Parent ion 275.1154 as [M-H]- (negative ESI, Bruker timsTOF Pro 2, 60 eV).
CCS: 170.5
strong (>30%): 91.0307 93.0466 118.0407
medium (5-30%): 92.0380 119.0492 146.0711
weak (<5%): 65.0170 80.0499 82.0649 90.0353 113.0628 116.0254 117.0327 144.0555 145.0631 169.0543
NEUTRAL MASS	276.1222
PRECURSOR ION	C13H15N4O3-
FRAGMENTS	118.0407 C6H4N3-; 82.0649 C5H8N-
FORMULA	C13H16N4O3
RDBE	8
GROUPS	carboxylic acid, amide, imidazole
SMILES	CCCCC(NC(=O)c1cnc2cccnn12)C(=O)O
NAME	2-({imidazo[1,2-b]pyridazin-3-yl}formamido)hexanoic acid
